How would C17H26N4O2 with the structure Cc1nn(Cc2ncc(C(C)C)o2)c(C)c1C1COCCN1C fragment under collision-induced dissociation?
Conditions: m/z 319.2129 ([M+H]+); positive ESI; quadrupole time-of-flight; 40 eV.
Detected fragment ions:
Product m/z | 79.055 | 80.051 | 81.058 | 82.066 | 94.066 | 96.082 | 109.077 | 123.093 | 124.076 | 139.088 | 164.119
Relative intensity | 73 | 67 | 82 | 276 | 136 | 236 | 71 | 254 | 999 | 70 | 197
label | - | C5H6N+ | C5H7N+ | C5H8N+ | C6H8N+ | C6H10N+ | C6H9N2+ | C7H11N2+ | C7H10NO+ | C7H11N2O+ | C9H14N3+
